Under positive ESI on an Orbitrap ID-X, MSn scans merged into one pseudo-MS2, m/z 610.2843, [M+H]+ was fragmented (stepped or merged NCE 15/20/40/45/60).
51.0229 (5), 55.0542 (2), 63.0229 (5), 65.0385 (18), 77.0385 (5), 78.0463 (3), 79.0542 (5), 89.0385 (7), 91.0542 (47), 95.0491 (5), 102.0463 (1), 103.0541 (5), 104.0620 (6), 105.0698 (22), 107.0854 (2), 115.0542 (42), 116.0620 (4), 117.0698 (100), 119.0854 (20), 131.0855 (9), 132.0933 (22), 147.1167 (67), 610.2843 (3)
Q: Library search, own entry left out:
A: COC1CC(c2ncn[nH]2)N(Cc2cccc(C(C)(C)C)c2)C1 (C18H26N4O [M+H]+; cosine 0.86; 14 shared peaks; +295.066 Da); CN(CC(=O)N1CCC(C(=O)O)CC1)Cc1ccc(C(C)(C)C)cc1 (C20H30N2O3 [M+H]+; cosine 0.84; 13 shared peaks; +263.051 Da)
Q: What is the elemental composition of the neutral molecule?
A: C35H39N5O3S
Q: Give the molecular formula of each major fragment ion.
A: 147.1167 C11H15+; 132.0933 C10H12+; 131.0855 C10H11+; 119.0854 C9H11+; 117.0698 C9H9+; 115.0542 C9H7+; 105.0698 C8H9+; 91.0542 C7H7+
Q: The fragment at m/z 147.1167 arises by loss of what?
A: C24H25N5O3S
Q: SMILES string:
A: O=S(=O)(Nc1ccc(-c2ccc(CCCc3nn(Cc4ccc(C(C)(C)C)cc4)c(=O)n3CC)cc2)nc1)c1ccccc1
